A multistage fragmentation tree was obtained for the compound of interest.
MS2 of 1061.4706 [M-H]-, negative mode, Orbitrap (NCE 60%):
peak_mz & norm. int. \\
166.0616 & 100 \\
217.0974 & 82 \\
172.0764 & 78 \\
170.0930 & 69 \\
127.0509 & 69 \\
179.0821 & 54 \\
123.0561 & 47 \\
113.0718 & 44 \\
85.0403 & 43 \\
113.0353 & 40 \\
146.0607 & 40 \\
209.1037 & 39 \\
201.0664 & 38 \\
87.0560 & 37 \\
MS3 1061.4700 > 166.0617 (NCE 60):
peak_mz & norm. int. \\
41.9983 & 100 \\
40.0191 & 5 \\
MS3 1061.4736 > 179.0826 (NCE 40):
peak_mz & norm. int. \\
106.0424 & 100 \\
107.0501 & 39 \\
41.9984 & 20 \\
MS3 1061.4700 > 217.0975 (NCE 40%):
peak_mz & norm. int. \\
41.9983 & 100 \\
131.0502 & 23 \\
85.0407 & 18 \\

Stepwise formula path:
C54H65N10O13- -(C45H54N8O11)-> C9H11N2O2-
C54H65N10O13- -(C42H52N8O11)-> C12H13N2O2-
Q: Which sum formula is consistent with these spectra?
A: C54H66N10O13
Q: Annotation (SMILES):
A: CC(NC(=O)C(Cc1ccccc1)NC(=O)C(CCC(N)=O)NC(=O)CNC(=O)C1CCCN1C(=O)C(Cc1ccccc1)NC(=O)C(N)Cc1ccc(O)cc1)C(=O)NC(Cc1ccccc1)C(=O)NC(CO)C(=O)O
Q: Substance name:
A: chemerin C-terminal peptide
